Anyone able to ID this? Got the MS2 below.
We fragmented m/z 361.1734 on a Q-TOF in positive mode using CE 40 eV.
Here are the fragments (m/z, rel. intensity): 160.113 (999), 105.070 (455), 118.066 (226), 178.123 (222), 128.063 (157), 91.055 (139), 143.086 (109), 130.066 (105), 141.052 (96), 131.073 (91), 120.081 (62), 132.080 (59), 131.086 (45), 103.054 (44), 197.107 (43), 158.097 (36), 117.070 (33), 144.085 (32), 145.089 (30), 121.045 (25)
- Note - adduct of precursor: [M+H]+
- Suggest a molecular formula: C20H22F2N2O2
- Report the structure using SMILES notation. CC1CN(C(=O)NCCc2c(F)cccc2F)CC(c2ccccc2)O1
- Proper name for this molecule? N-[2-(2,6-difluorophenyl)ethyl]-2-methyl-6-phenylmorpholine-4-carboxamide
